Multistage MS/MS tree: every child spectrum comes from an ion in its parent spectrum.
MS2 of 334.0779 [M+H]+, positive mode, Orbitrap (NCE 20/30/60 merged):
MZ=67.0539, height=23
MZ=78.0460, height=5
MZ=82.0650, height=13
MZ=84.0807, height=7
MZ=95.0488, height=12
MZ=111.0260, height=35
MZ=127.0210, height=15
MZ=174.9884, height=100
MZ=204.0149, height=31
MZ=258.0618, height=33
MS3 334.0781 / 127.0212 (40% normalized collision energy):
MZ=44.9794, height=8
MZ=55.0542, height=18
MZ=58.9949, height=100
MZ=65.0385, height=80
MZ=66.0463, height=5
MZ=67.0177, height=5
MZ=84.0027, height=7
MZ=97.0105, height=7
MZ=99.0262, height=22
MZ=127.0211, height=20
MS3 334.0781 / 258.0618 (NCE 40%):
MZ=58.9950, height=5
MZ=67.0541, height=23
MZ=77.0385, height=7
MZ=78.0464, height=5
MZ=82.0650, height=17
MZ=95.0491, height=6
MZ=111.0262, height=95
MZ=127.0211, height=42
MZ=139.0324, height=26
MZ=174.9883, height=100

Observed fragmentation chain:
C13H20NO5S2+, minus C2H4O3 gives C11H16NO2S2+
formula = C13H19NO5S2
smiles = O(CC(=O)O)C1CCN(S(=O)(=O)c2cc(C)sc2C)CC1
